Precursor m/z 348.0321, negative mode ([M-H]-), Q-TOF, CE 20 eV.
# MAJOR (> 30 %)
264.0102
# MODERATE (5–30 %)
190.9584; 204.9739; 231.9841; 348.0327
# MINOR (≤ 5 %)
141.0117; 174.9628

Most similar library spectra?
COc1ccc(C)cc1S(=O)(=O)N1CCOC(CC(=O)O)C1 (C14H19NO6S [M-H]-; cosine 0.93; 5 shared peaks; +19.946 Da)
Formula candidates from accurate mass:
C10H17ClFNO7S (-1.3 ppm), C13H16ClNO6S (+2.0 ppm), C8H17Cl2N5O4S (+4.4 ppm), C11H10ClF6N3O (-6.5 ppm), C21H13Cl2N (-9.0 ppm); 117 CHNOPSFCl formulas within 10 ppm
Based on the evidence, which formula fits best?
C13H16ClNO6S
MS2 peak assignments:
264.0102 C9H11ClNO4S-, 231.9841 C8H7ClNO3S-, 204.9739 C7H6ClO3S-, 190.9584 C6H4ClO3S-
SMILES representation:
COc1cc(Cl)ccc1S(=O)(=O)N1CCOC(CC(=O)O)C1
Compound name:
2-[4-(4-chloro-2-methoxybenzenesulfonyl)morpholin-2-yl]acetic acid
